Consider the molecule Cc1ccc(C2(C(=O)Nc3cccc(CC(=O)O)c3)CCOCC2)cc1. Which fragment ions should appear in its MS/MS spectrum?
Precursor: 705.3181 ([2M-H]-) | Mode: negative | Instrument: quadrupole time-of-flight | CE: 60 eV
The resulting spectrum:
strong (>30%): 217.111 [C13H15NO2-] 308.167 [C20H22NO2-]
medium (5-30%): 175.114 [C12H15O-] 216.104 [C13H14NO2-]
weak (<5%): 132.043
